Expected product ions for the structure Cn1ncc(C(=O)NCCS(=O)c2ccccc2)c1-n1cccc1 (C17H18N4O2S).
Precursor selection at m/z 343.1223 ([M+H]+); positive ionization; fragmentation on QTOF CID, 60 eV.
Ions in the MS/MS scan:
80.049:8  92.050:20  93.045:13  103.041:18  104.050:19  105.045:23  117.046:9  119.061:40  129.045:9  132.055:9  133.051:15  146.072:19  158.059:57  159.043:10  173.083:100  174.067:75
CCS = 176.5
